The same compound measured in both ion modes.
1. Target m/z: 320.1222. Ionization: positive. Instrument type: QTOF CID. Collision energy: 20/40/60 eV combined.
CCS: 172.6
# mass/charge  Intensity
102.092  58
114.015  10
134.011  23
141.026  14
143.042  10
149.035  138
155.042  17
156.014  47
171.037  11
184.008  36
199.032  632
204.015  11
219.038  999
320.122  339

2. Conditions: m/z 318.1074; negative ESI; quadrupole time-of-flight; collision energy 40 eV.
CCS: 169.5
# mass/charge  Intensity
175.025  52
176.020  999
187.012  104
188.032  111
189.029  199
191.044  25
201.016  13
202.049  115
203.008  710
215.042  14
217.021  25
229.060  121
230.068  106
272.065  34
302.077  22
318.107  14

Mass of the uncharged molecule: 319.1149 from 320.1222 as [M+H]+, 319.1147 from 318.1074 as [M-H]-.
Formula	C13H16F3N3O3
Fragments	from the [M+H]+ precursor, 219.038 C8H6F3N2O2+; 184.008 C7H2F2N2O2+; 102.092 C5H12NO+
Smiles	c1(C(F)(F)F)cc(OC)c(NC(=O)N2CCOCC2C)cn1
